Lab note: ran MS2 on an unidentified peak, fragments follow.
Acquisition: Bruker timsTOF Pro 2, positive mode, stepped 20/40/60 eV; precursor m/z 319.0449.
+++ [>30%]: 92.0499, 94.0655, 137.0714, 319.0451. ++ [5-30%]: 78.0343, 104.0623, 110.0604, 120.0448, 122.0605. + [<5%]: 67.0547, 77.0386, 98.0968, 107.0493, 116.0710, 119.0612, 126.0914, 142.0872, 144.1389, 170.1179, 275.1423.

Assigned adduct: [M+H]+. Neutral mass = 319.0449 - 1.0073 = 318.0376 Da.
Elemental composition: C15H15BrN2O, +2.7 ppm, RDBE 9.
Explained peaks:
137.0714 C7H9N2O+, loss of C8H7Br
122.0605 C7H8NO+, loss of C8H8BrN
120.0448 C7H6NO+, loss of C8H10BrN
104.0623 C8H8+, loss of C7H8BrN2O
94.0655 C6H8N+, loss of C9H8BrNO
92.0499 C6H6N+, loss of C9H10BrNO
78.0343 C5H4N+, loss of C10H12BrNO
Explained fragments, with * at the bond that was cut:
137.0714 *NC(=O)c1ccc(C)nc1
122.0605 *C(=O)c1ccc(C)nc1
120.0448 *C(=O)c1ccc(C)nc1
104.0623 *c1cccc(C(*)C)c1
Final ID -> c1(C)ccc(C(=O)NC(C)c2cccc(Br)c2)cn1 | C15H15BrN2O
The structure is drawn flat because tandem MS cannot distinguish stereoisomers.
